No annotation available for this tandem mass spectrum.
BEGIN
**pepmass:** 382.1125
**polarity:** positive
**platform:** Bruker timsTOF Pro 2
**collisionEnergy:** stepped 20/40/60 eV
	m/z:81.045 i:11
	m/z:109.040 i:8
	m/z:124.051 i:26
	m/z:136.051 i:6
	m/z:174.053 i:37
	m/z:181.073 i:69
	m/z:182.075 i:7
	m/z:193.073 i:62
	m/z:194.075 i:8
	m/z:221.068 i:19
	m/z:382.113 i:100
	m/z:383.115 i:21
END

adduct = [M+H]+
formula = C16H14F3N5O3
smiles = Cn1c(=O)c2c(ncn2CC(=O)Nc2ccc(C(F)(F)F)cc2)n(C)c1=O
